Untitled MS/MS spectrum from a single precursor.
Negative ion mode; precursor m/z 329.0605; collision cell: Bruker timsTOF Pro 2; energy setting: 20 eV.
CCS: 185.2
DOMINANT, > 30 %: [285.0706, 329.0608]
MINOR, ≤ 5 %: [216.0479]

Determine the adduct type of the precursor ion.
[M-H]-
Monoisotopic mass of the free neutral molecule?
330.0674
Best-matching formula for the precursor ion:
C16H13N2O4S-
Major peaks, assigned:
285.0706 C15H13N2O2S-
State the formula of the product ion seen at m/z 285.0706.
C15H13N2O2S-
Formula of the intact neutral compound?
C16H14N2O4S
Calc. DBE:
11
Elucidated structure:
O=C(O)c1ccc(C(=O)N2CCNC(=O)C2c2cccs2)cc1
